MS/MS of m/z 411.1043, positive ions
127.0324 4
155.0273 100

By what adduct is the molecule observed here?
[M+H]+
Neutral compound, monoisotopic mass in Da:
410.0968
Based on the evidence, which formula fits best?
C21H19ClN4OS
Exercise: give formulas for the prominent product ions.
155.0273 C6H7N2OS+, 127.0324 C5H7N2S+
Report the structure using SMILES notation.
Cn1ccnc1SCC(=O)N1N=C(c2ccccc2)CC1c1ccc(Cl)cc1
Which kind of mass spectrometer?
Orbitrap ID-X
Which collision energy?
NCE 30%
